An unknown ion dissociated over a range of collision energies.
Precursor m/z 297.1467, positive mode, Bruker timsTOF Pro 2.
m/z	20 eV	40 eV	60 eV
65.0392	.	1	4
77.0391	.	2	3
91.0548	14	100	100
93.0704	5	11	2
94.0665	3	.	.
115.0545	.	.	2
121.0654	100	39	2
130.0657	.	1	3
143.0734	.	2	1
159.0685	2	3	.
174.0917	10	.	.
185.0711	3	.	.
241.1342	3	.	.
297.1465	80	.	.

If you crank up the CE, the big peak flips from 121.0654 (C8H9O+) to 91.0548 (C7H7+).
Ionized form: [M+H]+. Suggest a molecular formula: C15H16N6O. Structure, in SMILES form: COc1ccccc1CN(c1ccc2nnnn2n1)C1CC1.
